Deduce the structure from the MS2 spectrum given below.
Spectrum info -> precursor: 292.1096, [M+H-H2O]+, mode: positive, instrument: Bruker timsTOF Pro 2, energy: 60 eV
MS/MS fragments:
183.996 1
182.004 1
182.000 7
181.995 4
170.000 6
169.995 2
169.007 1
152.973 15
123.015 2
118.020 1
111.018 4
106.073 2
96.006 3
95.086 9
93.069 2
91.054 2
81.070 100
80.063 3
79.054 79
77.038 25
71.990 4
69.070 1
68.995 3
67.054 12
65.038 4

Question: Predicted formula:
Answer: C12H18F3N3OS
Question: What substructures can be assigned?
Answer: alcohol; aniline nitrogen; trifluoromethyl
Question: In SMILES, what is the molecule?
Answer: OC1CCCCC1CCCNc1nnc(C(F)(F)F)s1
